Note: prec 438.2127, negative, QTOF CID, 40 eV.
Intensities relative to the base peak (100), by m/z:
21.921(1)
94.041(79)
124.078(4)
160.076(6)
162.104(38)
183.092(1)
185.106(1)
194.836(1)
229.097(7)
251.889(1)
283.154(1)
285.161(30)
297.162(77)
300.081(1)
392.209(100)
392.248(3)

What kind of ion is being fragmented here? [M+HCOO]-
Top-ranked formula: C22H27N5O2
2D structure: CC(NC(=O)C1CCN(c2cnccn2)CC1)c1cccc(N2CCCC2=O)c1
